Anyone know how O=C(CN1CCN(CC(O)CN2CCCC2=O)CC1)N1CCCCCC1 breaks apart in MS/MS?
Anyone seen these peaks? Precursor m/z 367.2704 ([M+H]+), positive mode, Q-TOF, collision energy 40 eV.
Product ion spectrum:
abundant (above 30% of base peak) at m/z 140.0709 [C7H10NO2+], 142.0867 [C7H12NO2+], 155.1184 [C8H15N2O+], 240.1712 [C12H22N3O2+].
less abundant (5-30%) at m/z 70.0658 [C4H8N+], 97.0766 [C5H9N2+], 98.0606 [C5H8NO+], 98.0845 [C5H10N2+], 101.1078 [C5H13N2+], 124.0761 [C7H10NO+], 137.1078 [C8H13N2+], 264.2081 [C15H26N3O+], 367.2713 [C19H35N4O3+].
low abundance (below 5%) at m/z 112.0762 [C6H10NO+], 183.1499 [C10H19N2O+], 223.1684.
CCS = 195.1
